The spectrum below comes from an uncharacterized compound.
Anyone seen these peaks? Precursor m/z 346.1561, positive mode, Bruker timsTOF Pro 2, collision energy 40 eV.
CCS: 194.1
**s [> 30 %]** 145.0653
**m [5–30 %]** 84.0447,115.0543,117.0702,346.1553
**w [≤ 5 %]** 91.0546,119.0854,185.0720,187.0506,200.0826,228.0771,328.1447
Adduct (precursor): [M+H]+. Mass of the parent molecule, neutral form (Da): 345.1477. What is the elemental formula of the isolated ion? C21H20N3O2+. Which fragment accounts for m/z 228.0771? C12H10N3O2+. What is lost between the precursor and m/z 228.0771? C9H10. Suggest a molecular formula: C21H19N3O2. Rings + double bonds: 14. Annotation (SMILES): Cc1cc(=O)[nH]c(-c2cccc(NC(=O)c3ccc4c(c3)CCC4)c2)n1.
